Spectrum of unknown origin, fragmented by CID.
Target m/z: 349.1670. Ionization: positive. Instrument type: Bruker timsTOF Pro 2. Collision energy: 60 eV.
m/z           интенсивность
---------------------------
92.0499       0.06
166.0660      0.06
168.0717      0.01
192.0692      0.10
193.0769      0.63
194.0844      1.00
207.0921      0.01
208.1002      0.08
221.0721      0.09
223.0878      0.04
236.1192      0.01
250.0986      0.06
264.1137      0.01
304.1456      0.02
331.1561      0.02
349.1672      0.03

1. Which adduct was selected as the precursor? [M+H]+
2. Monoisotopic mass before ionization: 348.1586
3. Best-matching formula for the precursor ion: C20H21N4O2+
4. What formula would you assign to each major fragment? 250.0986 C15H12N3O+; 223.0878 C14H11N2O+; 221.0721 C14H9N2O+; 194.0844 C13H10N2+; 193.0769 C13H9N2+; 192.0692 C13H8N2+; 166.0660 C12H8N+; 92.0499 C6H6N+
5. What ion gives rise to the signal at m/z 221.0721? C14H9N2O+
6. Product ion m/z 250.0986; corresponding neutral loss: C5H9NO
7. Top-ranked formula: C20H20N4O2
8. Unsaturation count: 13
9. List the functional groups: amide; benzene ring; piperidine; imidazole
10. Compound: 1-[4-(1H-1,3-benzodiazol-1-yl)benzoyl]piperidine-4-carboxamide
11. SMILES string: NC(=O)C1CCN(C(=O)c2ccc(-n3cnc4ccccc43)cc2)CC1
